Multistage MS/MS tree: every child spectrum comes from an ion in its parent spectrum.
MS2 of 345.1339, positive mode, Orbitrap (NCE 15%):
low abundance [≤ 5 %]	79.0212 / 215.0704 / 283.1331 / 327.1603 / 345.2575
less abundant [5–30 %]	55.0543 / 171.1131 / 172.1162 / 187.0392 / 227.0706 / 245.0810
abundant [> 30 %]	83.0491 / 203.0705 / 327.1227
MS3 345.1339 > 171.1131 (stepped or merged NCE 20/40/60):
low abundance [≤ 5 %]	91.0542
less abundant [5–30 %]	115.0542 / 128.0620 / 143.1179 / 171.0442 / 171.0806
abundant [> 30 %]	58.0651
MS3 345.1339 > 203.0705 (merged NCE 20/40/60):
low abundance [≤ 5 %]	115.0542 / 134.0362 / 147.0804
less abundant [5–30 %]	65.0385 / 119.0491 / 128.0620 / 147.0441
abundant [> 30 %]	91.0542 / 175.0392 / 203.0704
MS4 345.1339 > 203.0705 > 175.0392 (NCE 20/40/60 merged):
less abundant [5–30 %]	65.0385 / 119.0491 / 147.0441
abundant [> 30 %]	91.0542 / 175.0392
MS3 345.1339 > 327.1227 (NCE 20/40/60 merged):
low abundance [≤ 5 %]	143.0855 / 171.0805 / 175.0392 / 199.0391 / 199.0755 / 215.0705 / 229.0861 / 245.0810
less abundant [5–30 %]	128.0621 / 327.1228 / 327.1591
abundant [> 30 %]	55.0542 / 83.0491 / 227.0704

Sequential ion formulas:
C19H21O6+ -(C7H10O3)-> C12H11O3+ -(C2H4)-> C10H7O3+
C19H21O6+ -(H2O)-> C19H19O5+
- Identify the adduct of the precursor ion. [M+H]+
- What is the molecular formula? C19H20O6
- Which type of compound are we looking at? Pyranocoumarins
- To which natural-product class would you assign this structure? Shikimates and Phenylpropanoids / Coumarins
- SMILES: O1c2ccc3ccc(=O)oc3c2C(OC(=O)C(C)=CC)C(O)C1(C)C
- What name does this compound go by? Qianhucoumarin A
